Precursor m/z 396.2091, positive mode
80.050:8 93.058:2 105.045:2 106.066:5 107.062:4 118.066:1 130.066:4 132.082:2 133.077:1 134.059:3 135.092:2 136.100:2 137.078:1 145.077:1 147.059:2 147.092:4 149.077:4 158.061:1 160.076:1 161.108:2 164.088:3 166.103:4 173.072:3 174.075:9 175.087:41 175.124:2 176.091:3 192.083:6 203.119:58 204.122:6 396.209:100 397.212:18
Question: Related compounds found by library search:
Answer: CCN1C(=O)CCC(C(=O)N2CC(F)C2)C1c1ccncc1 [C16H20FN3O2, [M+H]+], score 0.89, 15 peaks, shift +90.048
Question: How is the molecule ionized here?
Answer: [M+H]+
Question: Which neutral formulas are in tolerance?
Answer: C23H26FN3O2 (+2.3 ppm), C17H28F3N3O4 (-3.5 ppm), C21H25F4N3 (+8.5 ppm), C12H30N9O2PS (+9.5 ppm); 64 CHNOPSFCl formulas within 10 ppm
Question: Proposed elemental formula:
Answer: C23H26FN3O2
Question: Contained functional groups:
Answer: amide, lactam, benzene ring, pyridine, aryl fluoride
Question: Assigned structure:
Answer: CCN1C(=O)CCC(C(=O)N2CCc3cc(F)cc(C)c3C2)C1c1ccncc1
Question: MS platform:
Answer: Bruker timsTOF Pro 2
Question: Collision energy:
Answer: stepped 20/40/60 eV
Question: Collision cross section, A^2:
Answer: 190.9
